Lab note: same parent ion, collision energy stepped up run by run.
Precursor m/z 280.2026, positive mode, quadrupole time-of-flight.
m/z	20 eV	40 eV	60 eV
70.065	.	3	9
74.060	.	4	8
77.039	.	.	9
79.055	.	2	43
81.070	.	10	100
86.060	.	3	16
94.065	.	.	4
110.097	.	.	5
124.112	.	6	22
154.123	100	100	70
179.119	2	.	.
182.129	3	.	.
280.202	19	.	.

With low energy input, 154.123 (C9H16NO+) is the prominent product ion; with high energy input, 81.070 (C6H9+) is.
ADDUCT	[M+H]+
FRAGMENTS	154.123 C9H16NO+, 124.112 C8H14N+, 86.060 C4H8NO+, 81.070 C6H9+, 79.055 C6H7+
FORMULA	C15H25N3O2
SMILES	CC(C)(C)c1nnc(CN2CCOC3(CCCC3)C2)o1
